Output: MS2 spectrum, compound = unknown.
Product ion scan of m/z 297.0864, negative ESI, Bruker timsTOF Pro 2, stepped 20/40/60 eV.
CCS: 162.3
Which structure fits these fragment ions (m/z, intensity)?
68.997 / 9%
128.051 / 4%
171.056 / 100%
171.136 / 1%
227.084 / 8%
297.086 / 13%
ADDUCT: [M-H]-
NEUTRAL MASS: 298.0929
PRECURSOR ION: C14H12F3N2O2-
FRAGMENTS: 227.084 C13H11N2O2-, 171.056 C10H7N2O-, 68.997 CF3-
FORMULA: C14H13F3N2O2
RDBE: 8
GROUPS: amide, alcohol, benzene ring, pyridine, trifluoromethyl
NAME: N-(4,4,4-trifluoro-3-hydroxybutyl)quinoline-4-carboxamide
SMILES: O=C(NCCC(O)C(F)(F)F)c1ccnc2ccccc12
